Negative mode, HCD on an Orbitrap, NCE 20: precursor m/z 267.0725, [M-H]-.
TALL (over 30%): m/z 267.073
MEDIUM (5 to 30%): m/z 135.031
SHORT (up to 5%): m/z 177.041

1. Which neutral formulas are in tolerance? C11H13FN4OS (+1.4 ppm), C10H20O4S2 (-2.0 ppm), C10H12N4O5 (-3.7 ppm); 14 CHNOPSFCl formulas within 5 ppm
2. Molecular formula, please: C10H12N4O5
3. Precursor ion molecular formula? C10H11N4O5-
4. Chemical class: Nucleosides, nucleotides, and analogues / Pyrazolo3,4-dpyrimidine glycosides
5. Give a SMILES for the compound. OCC1OC(n2ncc3c(O)ncnc32)C(O)C1O
